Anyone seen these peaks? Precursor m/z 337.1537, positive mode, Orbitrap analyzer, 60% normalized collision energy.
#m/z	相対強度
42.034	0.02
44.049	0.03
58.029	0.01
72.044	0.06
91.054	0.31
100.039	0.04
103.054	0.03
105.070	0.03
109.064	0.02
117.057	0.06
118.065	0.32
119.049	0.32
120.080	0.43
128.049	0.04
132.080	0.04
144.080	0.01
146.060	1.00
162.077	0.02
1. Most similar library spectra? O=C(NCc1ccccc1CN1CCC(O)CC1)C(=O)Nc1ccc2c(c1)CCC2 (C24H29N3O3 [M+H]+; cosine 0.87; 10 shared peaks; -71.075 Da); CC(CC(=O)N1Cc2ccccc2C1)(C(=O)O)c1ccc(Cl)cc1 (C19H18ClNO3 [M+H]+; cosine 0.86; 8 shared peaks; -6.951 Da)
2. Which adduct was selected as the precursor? [M+H]+
3. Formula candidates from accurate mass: C12H21F5N2O3 (-2.4 ppm), C20H20N2O3 (-2.9 ppm), C10H21ClF4N6 (+3.5 ppm); 26 CHNOPSFCl formulas within 5 ppm
4. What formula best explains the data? C20H20N2O3
5. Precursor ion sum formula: C20H21N2O3+
6. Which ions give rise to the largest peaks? 146.060 C9H8NO+; 132.080 C9H10N+; 120.080 C8H10N+; 119.049 C8H7O+; 118.065 C8H8N+; 117.057 C8H7N+; 91.054 C7H7+; 72.044 C3H6NO+
7. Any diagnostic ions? 91.054 = benzyl/tropylium
8. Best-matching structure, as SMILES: CN1C(=O)COC(C(=O)N2Cc3ccccc3C2)C1c1ccccc1
